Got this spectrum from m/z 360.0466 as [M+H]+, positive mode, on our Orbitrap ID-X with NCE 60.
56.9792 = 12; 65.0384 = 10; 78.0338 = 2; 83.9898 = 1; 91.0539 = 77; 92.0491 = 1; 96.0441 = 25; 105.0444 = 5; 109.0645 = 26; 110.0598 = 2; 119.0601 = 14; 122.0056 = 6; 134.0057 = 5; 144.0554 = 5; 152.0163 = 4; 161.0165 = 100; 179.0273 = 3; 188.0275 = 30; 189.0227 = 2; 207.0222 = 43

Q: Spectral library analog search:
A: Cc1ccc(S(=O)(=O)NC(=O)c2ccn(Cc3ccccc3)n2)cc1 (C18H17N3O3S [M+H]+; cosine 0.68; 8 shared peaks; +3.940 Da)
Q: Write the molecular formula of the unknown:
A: C16H13N3O3S2
Q: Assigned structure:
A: Cc1ccc(S(=O)(=O)NC(=O)c2csc(-c3ccccn3)n2)cc1
